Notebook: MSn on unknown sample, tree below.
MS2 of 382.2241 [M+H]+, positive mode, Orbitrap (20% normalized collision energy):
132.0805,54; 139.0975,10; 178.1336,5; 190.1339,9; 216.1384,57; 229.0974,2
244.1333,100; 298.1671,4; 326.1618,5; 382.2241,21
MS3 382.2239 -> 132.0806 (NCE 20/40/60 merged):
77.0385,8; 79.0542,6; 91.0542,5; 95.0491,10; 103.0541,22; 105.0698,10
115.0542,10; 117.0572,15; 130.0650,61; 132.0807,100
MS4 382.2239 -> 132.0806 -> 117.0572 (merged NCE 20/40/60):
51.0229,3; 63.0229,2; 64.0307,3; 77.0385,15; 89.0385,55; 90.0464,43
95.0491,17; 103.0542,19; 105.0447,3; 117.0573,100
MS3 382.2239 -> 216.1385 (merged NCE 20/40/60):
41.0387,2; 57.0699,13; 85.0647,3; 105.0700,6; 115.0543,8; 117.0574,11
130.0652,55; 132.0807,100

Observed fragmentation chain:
C21H28N5O2+ -(C12H18N4O2)-> C9H10N+ -(CH3)-> C8H7N+
C21H28N5O2+ -(C7H10N4O)-> C14H18NO+
formula	C21H27N5O2
smiles	Cc1nnc2n1CCN(C(=O)C1Cc3ccccc3CN1C(=O)CC(C)C)C2
